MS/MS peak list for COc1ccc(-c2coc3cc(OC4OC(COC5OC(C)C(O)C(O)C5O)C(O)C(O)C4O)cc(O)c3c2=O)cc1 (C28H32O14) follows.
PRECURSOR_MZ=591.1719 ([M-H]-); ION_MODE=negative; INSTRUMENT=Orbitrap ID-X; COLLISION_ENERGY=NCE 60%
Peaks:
268.0361	100	C15H8O5-
283.0596	30	C16H11O5-
267.0285	4	C15H7O5-
239.0333	3	C14H7O4-
